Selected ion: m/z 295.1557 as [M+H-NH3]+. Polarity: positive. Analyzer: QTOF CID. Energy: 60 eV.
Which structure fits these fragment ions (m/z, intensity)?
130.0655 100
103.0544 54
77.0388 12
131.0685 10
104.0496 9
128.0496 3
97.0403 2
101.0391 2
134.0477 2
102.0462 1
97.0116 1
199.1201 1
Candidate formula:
C17H21N5O
Resolved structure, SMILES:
N1(Cc2ccc(CNC(=O)c3cncnc3N)cc2)CCCC1
